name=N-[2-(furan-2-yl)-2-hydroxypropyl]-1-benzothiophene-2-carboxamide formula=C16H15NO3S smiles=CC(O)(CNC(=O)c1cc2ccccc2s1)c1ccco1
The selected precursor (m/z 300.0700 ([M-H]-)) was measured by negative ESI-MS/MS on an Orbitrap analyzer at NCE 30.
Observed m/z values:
mz_array: [133.0110, 41.9980, 98.0241, 232.0427, 166.0501, 300.0702, 70.0293, 177.0007]
intensity_array: [100, 86, 47, 24, 22, 5, 5, 3]
